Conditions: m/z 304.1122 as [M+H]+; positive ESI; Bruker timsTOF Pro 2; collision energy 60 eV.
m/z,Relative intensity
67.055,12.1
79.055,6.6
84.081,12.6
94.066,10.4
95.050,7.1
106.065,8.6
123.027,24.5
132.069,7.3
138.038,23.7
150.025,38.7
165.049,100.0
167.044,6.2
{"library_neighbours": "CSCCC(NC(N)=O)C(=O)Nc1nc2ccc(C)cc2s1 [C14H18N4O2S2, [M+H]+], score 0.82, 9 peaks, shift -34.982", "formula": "C15H17N3O2S", "rdbe": "9", "smiles": "Cc1ccc2nc(NC(=O)C3CCCCC(=O)N3)sc2c1"}
